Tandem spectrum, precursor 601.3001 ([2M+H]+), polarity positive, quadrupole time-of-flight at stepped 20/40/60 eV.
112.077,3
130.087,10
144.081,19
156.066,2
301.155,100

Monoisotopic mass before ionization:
300.1474
Empirical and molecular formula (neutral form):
C17H20N2O3
Major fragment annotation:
301.155 C17H21N2O3+, 144.081 C10H10N+, 130.087 C6H12NO2+
Elucidated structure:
Cc1cccc2c(CC(=O)N3CCCC(C(=O)O)C3)c[nH]c12
